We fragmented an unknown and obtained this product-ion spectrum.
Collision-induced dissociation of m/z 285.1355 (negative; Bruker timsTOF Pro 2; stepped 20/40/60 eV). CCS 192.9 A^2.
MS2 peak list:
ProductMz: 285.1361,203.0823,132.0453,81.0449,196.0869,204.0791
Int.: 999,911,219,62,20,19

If [M-H]- is correct, the neutral compound is 285.1355 + 1.0073 = 286.1428 Da.
Against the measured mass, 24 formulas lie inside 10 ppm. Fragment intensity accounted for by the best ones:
C15H18N4O2 -0.7 ppm, 100%
C10H19ClN8 +2.3 ppm, 98%
C8H18N10S -3.1 ppm, 98%
C8H15FN10O +4.7 ppm, 98%
C11H14N10 +8.7 ppm, 97%
Both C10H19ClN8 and C15H18N4O2 rationalize the MS/MS pattern to the same extent, and the correct formula is C15H18N4O2 (-0.7 ppm, RDBE 9).
Working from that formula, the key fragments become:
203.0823 C11H11N2O2-, loss of C4H6N2
132.0453 C8H6NO-, loss of C7H11N3O
81.0449 C4H5N2-, loss of C11H12N2O2
Structural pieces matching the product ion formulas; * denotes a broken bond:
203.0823 *C(=O)Nc1cc(C(=O)NCC)ccc1C
81.0449 *c1cncn1C
Confirmed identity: N-[5-(ethylcarbamoyl)-2-methylphenyl]-1-methyl-1H-imidazole-5-carboxamide, C15H18N4O2, CCNC(=O)c1ccc(C)c(NC(=O)c2cncn2C)c1
